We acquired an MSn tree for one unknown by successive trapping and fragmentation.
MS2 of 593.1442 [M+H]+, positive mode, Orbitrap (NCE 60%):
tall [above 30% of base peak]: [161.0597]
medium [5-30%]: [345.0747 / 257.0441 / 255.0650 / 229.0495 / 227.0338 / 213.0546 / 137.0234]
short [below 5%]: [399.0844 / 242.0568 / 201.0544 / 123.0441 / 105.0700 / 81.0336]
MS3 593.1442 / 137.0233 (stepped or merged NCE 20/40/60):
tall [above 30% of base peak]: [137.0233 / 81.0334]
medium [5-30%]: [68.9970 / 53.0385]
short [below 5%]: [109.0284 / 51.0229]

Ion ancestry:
C34H25O10+, minus C27H20O7 gives C7H5O3+
FORMULA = C34H24O10
CLASS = Phenylpropanoids and polyketides > 2-arylbenzofuran flavonoids
SMILES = CC12CC(c3ccc(O)cc3O1)C13OC1(c1ccc(O)cc1O)Oc1cc(-c4cc5ccc(O)cc5o4)cc(O)c1C3C2=O
NAME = Mulberrofuran q
